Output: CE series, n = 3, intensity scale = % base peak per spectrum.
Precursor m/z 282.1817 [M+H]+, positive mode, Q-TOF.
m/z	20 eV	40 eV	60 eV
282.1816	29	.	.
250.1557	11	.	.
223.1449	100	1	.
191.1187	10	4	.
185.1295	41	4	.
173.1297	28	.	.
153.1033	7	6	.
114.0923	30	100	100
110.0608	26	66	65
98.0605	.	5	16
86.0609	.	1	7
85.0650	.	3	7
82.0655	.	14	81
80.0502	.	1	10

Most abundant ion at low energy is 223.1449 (C12H19N2O2+); at high energy it is 114.0923 (C6H12NO+).
What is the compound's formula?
C14H23N3O3
Structure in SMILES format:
CNC(=O)C1(COC)CCCN1Cc1nc(C)c(C)o1
